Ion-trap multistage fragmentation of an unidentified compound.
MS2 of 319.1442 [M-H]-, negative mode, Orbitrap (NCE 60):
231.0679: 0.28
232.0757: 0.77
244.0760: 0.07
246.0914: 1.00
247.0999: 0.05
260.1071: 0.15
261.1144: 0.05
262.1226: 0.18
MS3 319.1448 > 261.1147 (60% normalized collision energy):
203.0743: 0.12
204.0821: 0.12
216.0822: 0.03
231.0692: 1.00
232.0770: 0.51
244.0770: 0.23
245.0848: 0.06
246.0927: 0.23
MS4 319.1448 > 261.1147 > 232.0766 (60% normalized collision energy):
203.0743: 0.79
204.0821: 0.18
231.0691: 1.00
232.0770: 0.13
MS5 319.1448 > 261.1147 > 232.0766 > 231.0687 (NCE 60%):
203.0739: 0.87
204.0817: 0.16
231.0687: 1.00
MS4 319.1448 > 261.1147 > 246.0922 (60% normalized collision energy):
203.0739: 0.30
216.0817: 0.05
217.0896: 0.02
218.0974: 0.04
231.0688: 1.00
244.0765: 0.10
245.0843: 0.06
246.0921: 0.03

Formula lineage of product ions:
C20H19N2O2- -(C2H4NO)-> C18H15NO- -(C2H5)-> C16H10NO- -(H)-> C16H9NO-
C20H19N2O2- -(C2H4NO)-> C18H15NO- -(CH3)-> C17H12NO-
Q: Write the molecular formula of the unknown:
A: C20H20N2O2
Q: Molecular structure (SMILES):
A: COc1cccc(-c2[nH]c3ccccc3c2C2CCC(=O)N2C)c1
